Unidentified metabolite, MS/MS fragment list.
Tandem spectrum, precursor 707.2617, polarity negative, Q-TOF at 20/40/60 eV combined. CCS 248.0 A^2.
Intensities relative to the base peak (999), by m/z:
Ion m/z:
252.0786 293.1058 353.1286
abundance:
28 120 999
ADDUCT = [2M-H]-
FORMULA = C17H23ClN2O4
GROUPS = carboxylic acid; amide; methoxy; tertiary amine; benzene ring; aryl chloride
NAME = 2-{[1-(4-chloro-2-methoxybenzoyl)azepan-4-yl](methyl)amino}acetic acid
SMILES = COc1cc(Cl)ccc1C(=O)N1CCCC(N(C)CC(=O)O)CC1
